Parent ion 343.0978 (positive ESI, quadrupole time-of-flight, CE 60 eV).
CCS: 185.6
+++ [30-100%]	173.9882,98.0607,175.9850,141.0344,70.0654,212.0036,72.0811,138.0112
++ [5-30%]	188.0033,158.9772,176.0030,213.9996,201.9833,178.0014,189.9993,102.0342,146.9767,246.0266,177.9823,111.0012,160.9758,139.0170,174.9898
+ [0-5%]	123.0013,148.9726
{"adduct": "[M+H]+", "formula": "C16H20Cl2N2O2", "fragments": "173.9882 C7H6Cl2N+; 98.0607 C5H8NO+; 70.0654 C4H8N+", "groups": "amide; lactam; benzene ring; aryl chloride", "smiles": "Cc1c(Cl)cc(NC(=O)C2CCC(=O)N(C(C)C)C2)cc1Cl"}
